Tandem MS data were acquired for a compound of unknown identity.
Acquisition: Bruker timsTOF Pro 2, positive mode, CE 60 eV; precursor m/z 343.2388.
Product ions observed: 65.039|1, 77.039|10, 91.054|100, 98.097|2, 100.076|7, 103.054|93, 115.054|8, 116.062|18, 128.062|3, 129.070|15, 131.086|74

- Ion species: [M+H]+
- What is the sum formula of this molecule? C21H30N2O2
- Annotated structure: O=C(N1CCCC(CN2CCOCC2)C1)C1(c2ccccc2)CCC1
